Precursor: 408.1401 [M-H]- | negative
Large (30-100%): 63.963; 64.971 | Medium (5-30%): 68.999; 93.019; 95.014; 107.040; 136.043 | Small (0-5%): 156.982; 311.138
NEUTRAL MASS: 409.1472
FORMULA: C19H24FN3O4S
FRAGMENTS: 136.043 C4H10NO2S-, 107.040 C3H9NOS-, 64.971 HO2S-, 63.963 O2S-
RDBE: 9
SMILES: CCN(CC)S(=O)(=O)c1ccc(=O)n(CC(=O)NCCc2ccc(F)cc2)c1
NAME: 2-[5-(diethylsulfamoyl)-2-oxo-1,2-dihydropyridin-1-yl]-N-[2-(4-fluorophenyl)ethyl]acetamide
INSTRUMENT: Bruker timsTOF Pro 2
COLLISION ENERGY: 60 eV
CCS: 192.0
